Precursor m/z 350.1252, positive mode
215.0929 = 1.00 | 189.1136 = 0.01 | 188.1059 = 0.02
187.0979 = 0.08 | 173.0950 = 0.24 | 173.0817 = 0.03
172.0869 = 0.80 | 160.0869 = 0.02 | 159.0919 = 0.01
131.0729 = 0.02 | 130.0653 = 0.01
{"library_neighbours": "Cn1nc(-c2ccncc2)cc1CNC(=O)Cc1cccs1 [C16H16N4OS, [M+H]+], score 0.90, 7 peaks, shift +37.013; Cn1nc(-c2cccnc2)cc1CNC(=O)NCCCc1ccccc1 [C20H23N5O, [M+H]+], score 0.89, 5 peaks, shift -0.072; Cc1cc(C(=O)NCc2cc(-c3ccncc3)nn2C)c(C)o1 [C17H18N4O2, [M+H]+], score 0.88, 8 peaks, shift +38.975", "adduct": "[M+H]+", "formula": "C18H15N5O3", "fragments": "215.0929 C11H11N4O+; 187.0979 C10H11N4+; 173.0817 C9H9N4+; 172.0869 C10H10N3+", "rdbe": "14", "smiles": "Cn1nc(-c2ccncc2)cc1CNC(=O)c1cc(-c2ccco2)on1", "instrument": "Orbitrap ID-X", "collision_energy": "NCE 60%"}
